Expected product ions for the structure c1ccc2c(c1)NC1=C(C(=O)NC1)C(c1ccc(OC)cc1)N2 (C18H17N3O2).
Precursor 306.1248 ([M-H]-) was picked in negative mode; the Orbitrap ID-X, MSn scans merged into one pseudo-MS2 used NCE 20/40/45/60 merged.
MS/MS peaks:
41.0144  5
41.9982  8 (CNO-)
117.0459  41 (C7H5N2-)
119.0501  2 (C8H7O-)
144.0566  12 (C8H6N3-)
155.0614  3 (C10H7N2-)
198.0670  17 (C11H8N3O-)
205.0770  5 (C14H9N2-)
232.0641  2 (C15H8N2O-)
233.0721  100 (C15H9N2O-)
234.0798  11 (C15H10N2O-)
235.0878  4 (C15H11N2O-)
306.1248  29 (C18H16N3O2-)
